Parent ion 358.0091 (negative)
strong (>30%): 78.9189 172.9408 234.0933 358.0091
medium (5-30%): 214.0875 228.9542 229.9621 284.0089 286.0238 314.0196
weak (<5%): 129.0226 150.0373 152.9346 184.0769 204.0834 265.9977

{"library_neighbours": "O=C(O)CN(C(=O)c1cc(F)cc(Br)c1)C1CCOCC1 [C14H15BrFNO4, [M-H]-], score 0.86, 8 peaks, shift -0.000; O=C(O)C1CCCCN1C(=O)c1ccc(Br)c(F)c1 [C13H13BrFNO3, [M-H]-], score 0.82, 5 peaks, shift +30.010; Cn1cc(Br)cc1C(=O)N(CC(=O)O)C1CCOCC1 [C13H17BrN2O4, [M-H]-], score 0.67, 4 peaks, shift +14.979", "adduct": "[M-H]-", "neutral_mass": "359.0168", "formula": "C14H15BrFNO4", "precursor_ion": "C14H14BrFNO4-", "smiles": "O=C(O)CN(C(=O)c1ccc(Br)c(F)c1)C1CCOCC1", "instrument": "Bruker timsTOF Pro 2", "collision_energy": "20/40/60 eV combined", "ccs": "174.8"}
